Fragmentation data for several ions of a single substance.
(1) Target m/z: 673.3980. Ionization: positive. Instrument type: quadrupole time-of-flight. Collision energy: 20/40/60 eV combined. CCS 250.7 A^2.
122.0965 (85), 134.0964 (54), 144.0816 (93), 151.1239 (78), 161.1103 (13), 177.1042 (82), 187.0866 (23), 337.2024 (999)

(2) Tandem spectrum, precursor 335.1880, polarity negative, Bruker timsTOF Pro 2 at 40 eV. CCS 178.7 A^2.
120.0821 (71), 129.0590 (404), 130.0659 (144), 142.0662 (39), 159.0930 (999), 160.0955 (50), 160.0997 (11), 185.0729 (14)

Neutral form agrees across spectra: 336.1954 from 673.3980 as [2M+H]+, 336.1953 from 335.1880 as [M-H]-.
- State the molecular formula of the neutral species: C20H24N4O
- Annotate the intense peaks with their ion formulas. from the [M-H]- precursor, 159.0930 C10H11N2-; 142.0662 C10H8N-; 129.0590 C9H7N-; 120.0821 C8H10N-
- Can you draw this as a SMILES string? CC(C)(CNC(=O)NCCc1cccc2[nH]ccc12)c1ccncc1
